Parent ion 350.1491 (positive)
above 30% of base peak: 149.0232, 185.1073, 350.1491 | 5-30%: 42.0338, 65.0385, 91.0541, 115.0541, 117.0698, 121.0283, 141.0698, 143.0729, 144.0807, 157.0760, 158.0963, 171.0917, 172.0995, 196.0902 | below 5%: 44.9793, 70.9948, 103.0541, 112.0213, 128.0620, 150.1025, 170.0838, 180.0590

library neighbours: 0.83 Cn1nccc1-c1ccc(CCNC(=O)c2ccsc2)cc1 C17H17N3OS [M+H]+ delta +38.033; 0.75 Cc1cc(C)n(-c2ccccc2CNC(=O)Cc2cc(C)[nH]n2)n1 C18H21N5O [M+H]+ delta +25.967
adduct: [M+H]+
formula: C20H19N3O3
precursor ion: C20H20N3O3+
fragments: 185.1073 C12H13N2+; 172.0995 C11H12N2+; 157.0760 C10H9N2+; 149.0232 C8H5O3+; 121.0283 C7H5O2+; 91.0541 C7H7+; 65.0385 C5H5+; 42.0338 C2H4N+
diagnostic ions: 91.0541 = benzyl/tropylium
smiles: Cn1nccc1-c1ccc(CCNC(=O)c2ccc3c(c2)OCO3)cc1
instrument: Orbitrap ID-X, MSn scans merged into one pseudo-MS2
collision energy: stepped or merged NCE 20/40/45/60
